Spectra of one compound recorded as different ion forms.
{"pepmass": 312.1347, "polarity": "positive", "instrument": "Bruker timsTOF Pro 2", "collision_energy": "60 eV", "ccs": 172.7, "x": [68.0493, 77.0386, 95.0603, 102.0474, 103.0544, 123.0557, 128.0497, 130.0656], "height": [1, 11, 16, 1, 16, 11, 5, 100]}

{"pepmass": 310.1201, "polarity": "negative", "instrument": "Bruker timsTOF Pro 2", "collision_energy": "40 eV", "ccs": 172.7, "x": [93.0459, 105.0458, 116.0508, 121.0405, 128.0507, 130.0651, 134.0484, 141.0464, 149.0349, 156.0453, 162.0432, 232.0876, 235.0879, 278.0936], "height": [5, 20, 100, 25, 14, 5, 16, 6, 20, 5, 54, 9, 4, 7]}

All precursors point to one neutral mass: 311.1274 from 312.1347 as [M+H]+; 311.1274 from 310.1201 as [M-H]-.
{"formula": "C17H17N3O3", "fragments": "from the [M+H]+ precursor, 130.0656 C9H8N+, 128.0497 C9H6N+, 123.0557 C6H7N2O+, 95.0603 C5H7N2+, 77.0386 C6H5+", "smiles": "c1ccc2c(CC(=O)Nc3cc(C)[nH]c3C(=O)OC)c[nH]c2c1"}
